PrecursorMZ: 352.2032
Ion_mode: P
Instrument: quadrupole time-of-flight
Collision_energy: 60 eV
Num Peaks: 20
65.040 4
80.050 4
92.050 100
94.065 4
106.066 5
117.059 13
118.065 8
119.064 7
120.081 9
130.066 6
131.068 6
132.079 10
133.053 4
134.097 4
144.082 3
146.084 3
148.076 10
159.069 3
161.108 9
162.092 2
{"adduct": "[M+H]+", "formula": "C21H25N3O2", "smiles": "COc1ccc2c(c1)CCCN2C(=O)CN(Cc1ccccn1)C1CC1"}
